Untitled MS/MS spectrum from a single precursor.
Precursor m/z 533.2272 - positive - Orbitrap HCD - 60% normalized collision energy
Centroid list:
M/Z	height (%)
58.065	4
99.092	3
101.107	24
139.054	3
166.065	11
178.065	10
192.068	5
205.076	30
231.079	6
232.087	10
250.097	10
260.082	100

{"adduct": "[M+H]+", "formula": "C29H27F3N6O", "groups": "amide, tertiary amine, benzene ring, piperazine, pyrazole, pyrimidine, trifluoromethyl", "smiles": "Cc1ccc(C(=O)Nc2ccc(CN3CCN(C)CC3)c(C(F)(F)F)c2)cc1C#Cc1cnc2ccnn2c1"}
